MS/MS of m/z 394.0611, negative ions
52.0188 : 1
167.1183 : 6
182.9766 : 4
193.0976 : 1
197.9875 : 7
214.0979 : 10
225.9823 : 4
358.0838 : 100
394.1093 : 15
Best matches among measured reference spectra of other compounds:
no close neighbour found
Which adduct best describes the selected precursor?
[M+Cl]-
Exact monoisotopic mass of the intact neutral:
359.0915
What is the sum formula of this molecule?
C15H16F3N3O2S
Give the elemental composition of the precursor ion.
C15H16ClF3N3O2S-
Index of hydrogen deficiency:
8
Instrument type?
Orbitrap ID-X
Which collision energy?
NCE 20%
